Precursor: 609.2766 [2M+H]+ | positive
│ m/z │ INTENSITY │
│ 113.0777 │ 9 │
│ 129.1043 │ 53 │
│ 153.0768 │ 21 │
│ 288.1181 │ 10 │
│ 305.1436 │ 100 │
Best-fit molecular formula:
C15H17FN4O2
Translate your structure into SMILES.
N#Cc1cc(NCC(=O)N2CCCC(C(N)=O)C2)ccc1F
Substance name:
1-{2-[(3-cyano-4-fluorophenyl)amino]acetyl}piperidine-3-carboxamide
MS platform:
Bruker timsTOF Pro 2
Collision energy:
40 eV
Collision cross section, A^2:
234.4
